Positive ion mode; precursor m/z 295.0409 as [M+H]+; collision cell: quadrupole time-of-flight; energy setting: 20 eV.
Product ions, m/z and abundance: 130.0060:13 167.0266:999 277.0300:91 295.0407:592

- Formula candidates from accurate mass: C7H16FO7PS (-0.7 ppm), C14H12Cl2N2O (+3.2 ppm), C8H17F2O3PS2 (+3.9 ppm), C15H12F2S2 (-4.2 ppm); 71 CHNOPSFCl formulas within 10 ppm
- Proposed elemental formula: C14H12Cl2N2O
- Neutral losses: H2O (water) to 277.0300
- Structure, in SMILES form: Cc1cc(Cl)c(C(=O)Nc2ncccc2Cl)cc1C
